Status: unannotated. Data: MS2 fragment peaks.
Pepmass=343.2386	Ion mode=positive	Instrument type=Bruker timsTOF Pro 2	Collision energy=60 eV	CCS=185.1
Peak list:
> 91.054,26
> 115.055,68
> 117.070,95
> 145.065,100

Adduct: [M+H]+
Formula: C21H30N2O2
Smiles: O=C(c1ccc2c(c1)CCC2)N1CCC(CCN2CCOCC2)CC1
